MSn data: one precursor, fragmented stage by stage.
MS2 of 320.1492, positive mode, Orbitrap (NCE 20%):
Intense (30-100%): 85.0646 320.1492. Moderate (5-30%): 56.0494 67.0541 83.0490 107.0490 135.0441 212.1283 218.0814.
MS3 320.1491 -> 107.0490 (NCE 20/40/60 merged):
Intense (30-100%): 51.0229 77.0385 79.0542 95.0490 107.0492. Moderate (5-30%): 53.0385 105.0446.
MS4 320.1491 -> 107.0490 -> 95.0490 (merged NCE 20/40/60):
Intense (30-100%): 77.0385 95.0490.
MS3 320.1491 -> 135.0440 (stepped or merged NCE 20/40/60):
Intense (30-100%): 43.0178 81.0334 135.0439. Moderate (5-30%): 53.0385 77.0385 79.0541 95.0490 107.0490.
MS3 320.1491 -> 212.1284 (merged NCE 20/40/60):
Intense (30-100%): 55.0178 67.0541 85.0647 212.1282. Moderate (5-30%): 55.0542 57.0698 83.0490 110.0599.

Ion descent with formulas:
C17H22NO5+ -(C10H15NO4)-> C7H7O+ -(C)-> C6H7O+
C17H22NO5+ -(C9H15NO3)-> C8H7O2+
C17H22NO5+ -(C6H4O2)-> C11H18NO3+
1. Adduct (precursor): [M+H]+
2. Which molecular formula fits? C17H21NO5
3. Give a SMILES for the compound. O=C(C1COc2ccccc2O1)N1CC(OCC2CCOC2)C1
